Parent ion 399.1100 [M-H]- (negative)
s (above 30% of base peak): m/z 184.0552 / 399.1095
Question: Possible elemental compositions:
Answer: C15H16N10O2S (-1.4 ppm), C17H19F3N4O2S (-2.0 ppm), C16H27Cl2FN2O2S (+4.6 ppm), C15H26Cl2F4O3 (-5.6 ppm), C17H22FN2O6P (-6.7 ppm); 184 CHNOPSFCl formulas within 10 ppm
Question: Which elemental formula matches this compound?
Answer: C17H19F3N4O2S
Question: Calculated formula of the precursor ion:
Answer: C17H18F3N4O2S-
Question: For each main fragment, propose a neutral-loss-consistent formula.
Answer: 184.0552 C7H10N3OS-
Question: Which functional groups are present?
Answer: urea, benzene ring, trifluoromethyl
Question: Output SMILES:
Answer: n1nc(C2CCOCC2)sc1NC(=O)NC(C)c1cccc(C(F)(F)F)c1
Question: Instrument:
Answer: Bruker timsTOF Pro 2
Question: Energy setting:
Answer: 20 eV
Question: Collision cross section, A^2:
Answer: 210.8
